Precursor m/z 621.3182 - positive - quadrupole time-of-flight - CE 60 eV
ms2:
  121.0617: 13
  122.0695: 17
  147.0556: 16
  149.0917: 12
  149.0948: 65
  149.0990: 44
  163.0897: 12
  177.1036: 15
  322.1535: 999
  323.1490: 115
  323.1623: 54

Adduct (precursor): [2M+Na]+
Exact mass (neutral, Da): 299.1634
Formula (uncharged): C17H21N3O2
Formula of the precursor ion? C34H42N6NaO4+
Functional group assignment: amide, phenol, benzene ring, piperidine, pyrazole
What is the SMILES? Cc1cnn(C2CCCN(C(=O)Cc3cccc(O)c3)C2)c1
Compound: 2-(3-hydroxyphenyl)-1-[3-(4-methyl-1H-pyrazol-1-yl)piperidin-1-yl]ethan-1-one
